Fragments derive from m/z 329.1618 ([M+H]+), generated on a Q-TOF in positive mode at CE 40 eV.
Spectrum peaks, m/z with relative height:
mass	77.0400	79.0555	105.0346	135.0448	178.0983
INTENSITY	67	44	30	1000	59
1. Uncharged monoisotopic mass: 328.1535
2. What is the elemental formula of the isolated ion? C17H21N4O3+
3. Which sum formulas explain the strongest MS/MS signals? 178.0983 C9H12N3O+, 135.0448 C8H7O2+, 105.0346 C7H5O+, 79.0555 C6H7+, 77.0400 C6H5+
4. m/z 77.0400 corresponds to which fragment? C6H5+
5. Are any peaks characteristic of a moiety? 77.0400 = phenyl
6. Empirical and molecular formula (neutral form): C17H20N4O3
7. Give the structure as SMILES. NC(=O)c1cnn2c1CCC(CNCc1cccc3c1OCO3)C2
